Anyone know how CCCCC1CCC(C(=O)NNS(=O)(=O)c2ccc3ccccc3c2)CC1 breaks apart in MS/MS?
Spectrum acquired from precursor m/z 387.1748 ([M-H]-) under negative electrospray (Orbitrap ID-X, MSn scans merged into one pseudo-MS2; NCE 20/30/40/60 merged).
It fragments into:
ion at 191.017, 100
ion at 143.050, 27
ion at 387.174, 17
ion at 127.055, 12
ion at 63.962, 10
ion at 115.055, 5
